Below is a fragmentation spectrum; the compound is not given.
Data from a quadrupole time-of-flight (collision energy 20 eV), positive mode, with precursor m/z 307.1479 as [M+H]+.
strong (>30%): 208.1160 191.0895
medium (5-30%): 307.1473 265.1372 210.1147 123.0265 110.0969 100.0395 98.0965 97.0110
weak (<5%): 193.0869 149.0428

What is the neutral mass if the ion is [M+H]+? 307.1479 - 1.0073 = 306.1406 Da.
33 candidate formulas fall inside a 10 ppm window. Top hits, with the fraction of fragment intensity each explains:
C16H22N2O2S +1.4 ppm, 98%
C9H19FN8OS +6.4 ppm, 96%
C14H21F3N2S +9.4 ppm, 83%
Tied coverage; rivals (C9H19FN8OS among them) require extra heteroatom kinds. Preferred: C16H22N2O2S, +1.4 ppm, RDBE 7.
Fragment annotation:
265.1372 C14H21N2OS+, loss of ketene (C2H2O)
208.1160 C12H18NS+, loss of C4H5NO2
191.0895 C12H15S+, loss of C4H8N2O2
100.0395 C4H6NO2+, loss of C12H17NS
98.0965 C6H12N+, loss of C10H11NO2S
Bond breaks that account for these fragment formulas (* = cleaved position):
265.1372 *NCC(=O)N1CCCCCC1C=Cc1cccs1
208.1160 *N1CCCCCC1C=Cc1cccs1
191.0895 *CCCCCC(*)C=Cc1cccs1
100.0395 *C(=O)CNC(C)=O
All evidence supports C16H22N2O2S with the connectivity CC(=O)NCC(=O)N1CCCCCC1C=Cc1cccs1.
